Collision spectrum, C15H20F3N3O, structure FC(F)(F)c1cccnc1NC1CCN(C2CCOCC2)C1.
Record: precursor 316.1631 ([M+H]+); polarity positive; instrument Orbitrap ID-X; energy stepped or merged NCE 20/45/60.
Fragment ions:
316.163 [1.000] C15H21F3N3O+
232.106 [0.030] C10H13F3N3+
215.079 [0.107] C10H10F3N2+
192.093 [0.025] C10H11FN3+
187.048 [0.058] C8H6F3N2+
110.096 [0.070] C7H12N+
84.081 [0.040] C5H10N+
82.065 [0.085] C5H8N+
70.065 [0.146] C4H8N+
67.054 [0.058] C5H7+
57.070 [0.031] C4H9+
55.054 [0.070] C4H7+
43.018 [0.030] C2H3O+
